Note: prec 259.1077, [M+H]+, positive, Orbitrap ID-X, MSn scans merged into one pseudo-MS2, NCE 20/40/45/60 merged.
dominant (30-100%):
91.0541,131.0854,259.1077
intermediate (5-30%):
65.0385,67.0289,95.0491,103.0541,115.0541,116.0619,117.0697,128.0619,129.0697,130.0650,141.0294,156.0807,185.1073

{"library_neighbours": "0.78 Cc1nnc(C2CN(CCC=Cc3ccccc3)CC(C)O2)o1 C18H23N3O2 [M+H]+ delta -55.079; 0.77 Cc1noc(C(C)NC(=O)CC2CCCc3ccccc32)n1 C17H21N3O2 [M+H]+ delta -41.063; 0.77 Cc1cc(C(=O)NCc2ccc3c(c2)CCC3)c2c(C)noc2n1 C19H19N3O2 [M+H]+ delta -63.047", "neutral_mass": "258.1004", "formula": "C14H14N2O3", "precursor_ion": "C14H15N2O3+", "fragments": "185.1073 C12H13N2+, 141.0294 C5H5N2O3+, 131.0854 C10H11+, 130.0650 C9H8N+, 129.0697 C10H9+, 128.0619 C10H8+, 91.0541 C7H7+, 67.0289 C3H3N2+", "smiles": "O=C(O)c1coc(N2CCC(c3ccccc3)C2)n1"}
